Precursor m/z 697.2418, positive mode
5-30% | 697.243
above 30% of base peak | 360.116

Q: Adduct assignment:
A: [2M+Na]+
Q: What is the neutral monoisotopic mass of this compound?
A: 337.1260
Q: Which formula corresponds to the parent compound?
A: C16H20FN3O2S
Q: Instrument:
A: Bruker timsTOF Pro 2
Q: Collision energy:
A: 20 eV
Q: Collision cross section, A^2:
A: 247.1
